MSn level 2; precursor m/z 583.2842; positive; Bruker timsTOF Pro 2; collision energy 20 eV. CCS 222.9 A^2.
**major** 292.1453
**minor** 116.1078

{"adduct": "[2M+H]+", "neutral_mass": "291.1383", "formula": "C15H18FN3O2", "fragments": "292.1453 C15H19FN3O2+; 116.1078 C6H14NO+", "rdbe": "8", "smiles": "c1(CNC(=O)NC2CCCCC2O)cc(C#N)ccc1F"}
